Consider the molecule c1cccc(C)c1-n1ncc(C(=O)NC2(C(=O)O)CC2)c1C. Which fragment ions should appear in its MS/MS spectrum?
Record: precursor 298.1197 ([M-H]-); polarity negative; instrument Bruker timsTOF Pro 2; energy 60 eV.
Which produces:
{"mz_values": [106.0660, 155.0600, 147.0550, 197.0731, 130.0665, 142.0675, 115.0284, 131.0610, 116.0484, 132.0320, 154.0524],
 "intensity_values": [999, 150, 106, 76, 68, 60, 58, 49, 42, 36, 27]}
CCS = 252.8
